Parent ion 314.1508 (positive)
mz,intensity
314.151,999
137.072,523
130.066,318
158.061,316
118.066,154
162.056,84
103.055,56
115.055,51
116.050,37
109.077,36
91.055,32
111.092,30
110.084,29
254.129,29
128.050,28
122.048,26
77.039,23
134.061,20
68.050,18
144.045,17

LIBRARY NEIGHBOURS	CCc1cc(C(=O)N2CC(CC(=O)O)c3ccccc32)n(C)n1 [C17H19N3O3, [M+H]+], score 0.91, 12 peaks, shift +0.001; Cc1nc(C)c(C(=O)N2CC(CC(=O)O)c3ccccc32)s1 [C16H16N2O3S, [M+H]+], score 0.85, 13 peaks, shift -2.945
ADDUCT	[M+H]+
CANDIDATE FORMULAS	C12H22F3N3OS (-0.1 ppm), C17H19N3O3 (+2.8 ppm), C14H23ClF3NO (+4.8 ppm), C11H24ClN3O5 (+9.8 ppm); 34 CHNOPSFCl formulas within 10 ppm
FORMULA	C17H19N3O3
FRAGMENTS	158.061 C10H8NO+; 137.072 C7H9N2O+; 130.066 C9H8N+
DIAGNOSTIC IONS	91.055 = benzyl/tropylium
SMILES	Cc1nn(C)c(C)c1C(=O)N1CC(CC(=O)O)c2ccccc21
INSTRUMENT	Bruker timsTOF Pro 2
COLLISION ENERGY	20/40/60 eV combined
CCS	174.5
